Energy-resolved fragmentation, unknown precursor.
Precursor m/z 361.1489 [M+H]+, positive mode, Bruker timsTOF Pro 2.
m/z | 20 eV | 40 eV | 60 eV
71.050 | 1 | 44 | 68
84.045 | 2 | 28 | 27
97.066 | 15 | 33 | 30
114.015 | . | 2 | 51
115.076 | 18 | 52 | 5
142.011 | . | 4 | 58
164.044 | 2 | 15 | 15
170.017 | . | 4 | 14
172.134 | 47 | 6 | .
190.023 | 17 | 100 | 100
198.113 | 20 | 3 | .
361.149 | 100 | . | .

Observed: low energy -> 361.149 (C15H20F3N4O3+) base peak; high energy -> 190.023 (C6H3F3N3O+) base peak.
FORMULA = C15H19F3N4O3
SMILES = CC1CN(C(=O)Nc2ccc(C(F)(F)F)nn2)CC2(CCOC2C)O1
NAME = 1,7-dimethyl-N-[6-(trifluoromethyl)pyridazin-3-yl]-2,6-dioxa-9-azaspiro[4.5]decane-9-carboxamide
